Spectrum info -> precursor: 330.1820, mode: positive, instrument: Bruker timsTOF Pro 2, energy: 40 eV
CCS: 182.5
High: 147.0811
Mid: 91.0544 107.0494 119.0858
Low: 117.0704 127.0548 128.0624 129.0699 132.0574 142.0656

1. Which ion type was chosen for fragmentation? [M+H]+
2. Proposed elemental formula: C18H23N3O3
3. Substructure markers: 107.0494 = hydroxybenzyl; 91.0544 = benzyl/tropylium
4. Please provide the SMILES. Cc1nnc(C2CN(CCc3ccc4c(c3)CCO4)CC(C)O2)o1
